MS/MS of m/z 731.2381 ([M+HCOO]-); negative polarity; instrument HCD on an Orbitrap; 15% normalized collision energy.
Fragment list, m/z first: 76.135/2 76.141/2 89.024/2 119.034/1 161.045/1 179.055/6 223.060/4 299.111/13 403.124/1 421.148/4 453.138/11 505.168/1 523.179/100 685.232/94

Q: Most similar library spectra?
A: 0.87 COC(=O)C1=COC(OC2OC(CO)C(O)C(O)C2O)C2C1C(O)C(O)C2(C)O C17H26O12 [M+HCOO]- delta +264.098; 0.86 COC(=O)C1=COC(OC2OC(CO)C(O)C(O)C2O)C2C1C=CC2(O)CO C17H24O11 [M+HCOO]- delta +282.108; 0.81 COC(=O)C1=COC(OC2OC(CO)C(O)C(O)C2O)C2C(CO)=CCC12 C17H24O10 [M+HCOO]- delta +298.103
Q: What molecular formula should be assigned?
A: C31H42O17
Q: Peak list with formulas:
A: 685.232 C31H41O17-; 523.179 C25H31O12-; 299.111 C14H19O7-
Q: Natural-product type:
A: Terpenoids; Monoterpenoids; Secoiridoid monoterpenoids
Q: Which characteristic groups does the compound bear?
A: ester, phenol, alcohol, methoxy, glycoside, benzene ring
Q: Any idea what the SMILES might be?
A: CC=C1C(OC2OC(CO)C(O)C(O)C2O)OC=C(C(=O)OC)C1CC(=O)OCC1OC(OCCc2ccc(O)cc2)C(O)C(O)C1O
Q: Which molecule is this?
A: Nuezhenide
Q: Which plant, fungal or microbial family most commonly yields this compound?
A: Oleaceae
